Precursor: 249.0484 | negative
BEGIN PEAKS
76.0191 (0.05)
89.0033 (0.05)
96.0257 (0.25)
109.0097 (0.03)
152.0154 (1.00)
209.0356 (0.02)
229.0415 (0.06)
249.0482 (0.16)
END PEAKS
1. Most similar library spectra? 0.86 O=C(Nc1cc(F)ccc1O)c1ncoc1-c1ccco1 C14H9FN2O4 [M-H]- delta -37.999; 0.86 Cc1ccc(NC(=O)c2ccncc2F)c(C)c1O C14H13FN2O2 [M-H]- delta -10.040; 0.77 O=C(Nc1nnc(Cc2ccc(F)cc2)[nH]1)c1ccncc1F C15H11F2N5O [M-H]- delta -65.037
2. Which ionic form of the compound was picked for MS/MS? [M-H]-
3. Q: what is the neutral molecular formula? C12H8F2N2O2
4. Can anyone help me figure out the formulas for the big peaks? 229.0415 C12H6FN2O2-; 152.0154 C7H3FNO2-; 109.0097 C6H2FO-; 96.0257 C5H3FN-; 89.0033 C6HO-; 76.0191 C5H2N-
5. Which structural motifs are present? amide, phenol, benzene ring, pyridine, aryl fluoride
6. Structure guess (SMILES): O=C(Nc1cc(O)cc(F)c1)c1ccncc1F
7. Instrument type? Bruker timsTOF Pro 2
8. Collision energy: 20/40/60 eV combined
9. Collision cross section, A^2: 150.3
